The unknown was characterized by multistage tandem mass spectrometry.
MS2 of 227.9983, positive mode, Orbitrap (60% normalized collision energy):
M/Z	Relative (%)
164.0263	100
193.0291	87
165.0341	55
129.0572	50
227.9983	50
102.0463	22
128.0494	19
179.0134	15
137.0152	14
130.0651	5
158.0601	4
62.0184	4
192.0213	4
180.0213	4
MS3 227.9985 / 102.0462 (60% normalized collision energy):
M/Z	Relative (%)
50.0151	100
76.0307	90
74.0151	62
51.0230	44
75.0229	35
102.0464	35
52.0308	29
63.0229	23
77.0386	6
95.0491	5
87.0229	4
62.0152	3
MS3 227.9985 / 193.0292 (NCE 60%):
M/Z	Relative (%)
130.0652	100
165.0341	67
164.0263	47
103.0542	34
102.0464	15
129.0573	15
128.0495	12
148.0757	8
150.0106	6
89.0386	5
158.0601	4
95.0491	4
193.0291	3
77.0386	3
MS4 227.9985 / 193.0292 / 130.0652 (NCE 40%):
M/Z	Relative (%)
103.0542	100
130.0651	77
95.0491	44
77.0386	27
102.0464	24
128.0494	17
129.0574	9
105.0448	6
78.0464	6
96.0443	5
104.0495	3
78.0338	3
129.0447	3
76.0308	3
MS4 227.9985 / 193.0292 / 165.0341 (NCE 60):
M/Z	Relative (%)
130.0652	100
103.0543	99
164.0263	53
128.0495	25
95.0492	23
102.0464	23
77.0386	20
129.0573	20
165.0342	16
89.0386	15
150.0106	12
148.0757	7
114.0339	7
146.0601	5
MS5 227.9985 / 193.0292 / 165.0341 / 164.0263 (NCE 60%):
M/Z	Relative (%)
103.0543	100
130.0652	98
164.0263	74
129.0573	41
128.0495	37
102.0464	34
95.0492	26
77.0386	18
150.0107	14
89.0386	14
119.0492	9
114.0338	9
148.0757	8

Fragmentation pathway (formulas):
C10H8Cl2NO+, minus Cl gives C10H8ClNO+, minus CClO gives C9H8N+
C10H8Cl2NO+, minus Cl gives C10H8ClNO+, minus CO gives C9H8ClN+, minus H gives C9H7ClN+
- Ion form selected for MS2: [M+H]+
- State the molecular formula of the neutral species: C10H7Cl2NO
- Putative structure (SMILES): Cc1ccc2c(Cl)cc(Cl)c(O)c2n1
- Which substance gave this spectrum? Chlorquinaldol
